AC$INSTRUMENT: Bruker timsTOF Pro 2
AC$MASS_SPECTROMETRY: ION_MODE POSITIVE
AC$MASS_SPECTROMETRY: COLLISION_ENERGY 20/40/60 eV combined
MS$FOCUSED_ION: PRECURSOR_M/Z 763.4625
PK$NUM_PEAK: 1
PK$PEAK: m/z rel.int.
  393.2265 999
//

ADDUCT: [2M+Na]+
FORMULA: C21H30N4O2
FRAGMENTS: 393.2265 C21H30N4NaO2+
SMILES: n1c(C(C)(C)C)cc(NC(=O)NCC2CCC(O)C2)n1-c1ccccc1C
